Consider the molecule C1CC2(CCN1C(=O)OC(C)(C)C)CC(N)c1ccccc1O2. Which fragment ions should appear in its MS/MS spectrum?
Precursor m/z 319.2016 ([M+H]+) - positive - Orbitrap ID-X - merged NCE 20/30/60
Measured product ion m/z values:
MZ | Height | ion
---: | ---: | ---:
42.0339 | 52 | C2H4N+
56.0495 | 117 | C3H6N+
57.0699 | 171 | C4H9+
96.0807 | 32 | C6H10N+
107.0491 | 101 | C7H7O+
145.0649 | 60 | C10H9O+
145.1012 | 26 | C11H13+
152.0706 | 23 | C8H10NO2+
158.0728 | 24 | C11H10O+
159.0805 | 24 | C11H11O+
173.0963 | 118 | C12H13O+
185.0962 | 76 | C13H13O+
202.1227 | 1000 | C13H16NO+
246.1127 | 222 | C14H16NO3+
